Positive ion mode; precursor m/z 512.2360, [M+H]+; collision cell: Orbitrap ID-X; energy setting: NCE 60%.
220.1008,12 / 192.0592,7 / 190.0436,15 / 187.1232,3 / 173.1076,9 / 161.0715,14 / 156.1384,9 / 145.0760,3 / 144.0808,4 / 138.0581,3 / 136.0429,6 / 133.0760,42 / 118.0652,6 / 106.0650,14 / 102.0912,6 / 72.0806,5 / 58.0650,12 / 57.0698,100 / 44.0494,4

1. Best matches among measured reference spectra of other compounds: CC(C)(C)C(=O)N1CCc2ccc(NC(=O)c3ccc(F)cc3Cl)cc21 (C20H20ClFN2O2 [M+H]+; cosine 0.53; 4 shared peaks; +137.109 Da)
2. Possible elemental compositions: C23H37N5O4S2 (+0.1 ppm), C32H34NO3P (+2.1 ppm), C31H30F5N (-2.2 ppm), C22H41NO8S2 (+2.7 ppm); 139 CHNOPSFCl formulas within 5 ppm
3. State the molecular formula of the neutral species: C23H37N5O4S2
4. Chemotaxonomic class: Benzenoids / Benzene and substituted derivatives
5. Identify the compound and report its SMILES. CCNCCS(=O)(=O)NCC1(c2ccccc2)SC(NC(=O)C(C)(C)C)=NN1C(=O)C(C)(C)C
6. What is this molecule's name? Litronesib
